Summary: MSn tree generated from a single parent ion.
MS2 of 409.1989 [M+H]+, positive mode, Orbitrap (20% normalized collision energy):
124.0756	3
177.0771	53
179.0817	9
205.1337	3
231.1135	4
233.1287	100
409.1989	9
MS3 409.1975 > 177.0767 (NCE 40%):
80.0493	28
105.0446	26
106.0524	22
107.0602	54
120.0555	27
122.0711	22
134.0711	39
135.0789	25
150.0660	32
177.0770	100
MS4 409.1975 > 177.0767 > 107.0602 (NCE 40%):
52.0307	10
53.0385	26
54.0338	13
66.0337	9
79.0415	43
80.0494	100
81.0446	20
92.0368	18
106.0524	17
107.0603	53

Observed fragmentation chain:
C21H25N6O3+ -(C13H16N2O2)-> C8H9N4O+ -(C2H2N2O)-> C6H7N2+
Q: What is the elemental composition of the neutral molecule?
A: C21H24N6O3
Q: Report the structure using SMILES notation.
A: Cn1cc(-c2cnc(OC3CCN(C(=O)c4noc5c4CCCC5)CC3)nc2)cn1
